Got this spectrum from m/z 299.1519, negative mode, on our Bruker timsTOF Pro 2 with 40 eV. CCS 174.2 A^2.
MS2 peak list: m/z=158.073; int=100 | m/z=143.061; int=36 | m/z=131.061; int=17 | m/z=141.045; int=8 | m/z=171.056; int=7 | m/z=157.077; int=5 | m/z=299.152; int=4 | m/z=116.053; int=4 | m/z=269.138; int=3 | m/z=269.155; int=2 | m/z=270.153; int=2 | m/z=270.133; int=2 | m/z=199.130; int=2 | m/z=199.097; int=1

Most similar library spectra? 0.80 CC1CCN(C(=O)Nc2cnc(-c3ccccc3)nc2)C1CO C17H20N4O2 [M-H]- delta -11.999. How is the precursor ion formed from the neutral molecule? [M-H]-. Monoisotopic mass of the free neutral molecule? 300.1586. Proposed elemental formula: C16H20N4O2. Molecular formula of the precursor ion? C16H19N4O2-. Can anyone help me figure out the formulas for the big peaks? 158.073 C9H8N3-; 157.077 C10H9N2-; 143.061 C9H7N2-; 141.045 C9H5N2-; 131.061 C8H7N2-. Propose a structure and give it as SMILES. Cc1cccc2c(NC3CCCN(CCO)C3=O)ncnc12.
